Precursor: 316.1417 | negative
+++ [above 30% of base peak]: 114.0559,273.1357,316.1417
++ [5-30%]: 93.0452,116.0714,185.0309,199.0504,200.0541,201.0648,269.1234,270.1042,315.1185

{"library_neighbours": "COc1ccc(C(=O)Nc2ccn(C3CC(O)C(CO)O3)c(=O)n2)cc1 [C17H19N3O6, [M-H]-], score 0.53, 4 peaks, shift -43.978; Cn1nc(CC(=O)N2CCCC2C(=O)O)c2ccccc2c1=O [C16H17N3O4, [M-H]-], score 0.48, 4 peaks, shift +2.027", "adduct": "[M-H]-", "candidate_formulas": "C15H19N5O3 (+0.6 ppm), C15H24FNO3S (+9.1 ppm), C13H26F3NS2 (+9.8 ppm); 31 CHNOPSFCl formulas within 10 ppm", "formula": "C15H19N5O3", "fragments": "93.0452 C5H5N2-", "groups": "amide, pyrrolidine, pyrazole, pyrimidine", "smiles": "Cc1cnn(CC2CCCN2C(=O)Cn2ccc(=O)[nH]c2=O)c1", "instrument": "Bruker timsTOF Pro 2", "collision_energy": "20/40/60 eV combined", "ccs": "185.7"}
